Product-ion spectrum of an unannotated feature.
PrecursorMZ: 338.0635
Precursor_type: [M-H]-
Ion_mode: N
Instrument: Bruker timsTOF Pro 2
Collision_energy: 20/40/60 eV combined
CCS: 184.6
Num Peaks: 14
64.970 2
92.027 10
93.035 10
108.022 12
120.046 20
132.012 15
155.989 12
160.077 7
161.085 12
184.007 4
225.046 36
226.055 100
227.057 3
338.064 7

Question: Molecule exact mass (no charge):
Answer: 339.0711
Question: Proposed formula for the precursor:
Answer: C14H16N3O3S2-
Question: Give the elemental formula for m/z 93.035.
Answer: C6H5O-
Question: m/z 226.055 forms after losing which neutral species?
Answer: C4H4N2S
Question: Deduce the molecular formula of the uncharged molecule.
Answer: C14H17N3O3S2
Question: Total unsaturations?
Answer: 8
Question: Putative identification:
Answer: N-(cyclopropylmethyl)-4-[(5-methyl-1,3,4-thiadiazol-2-yl)methoxy]benzene-1-sulfonamide
Question: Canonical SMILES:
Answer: Cc1nnc(COc2ccc(S(=O)(=O)NCC3CC3)cc2)s1
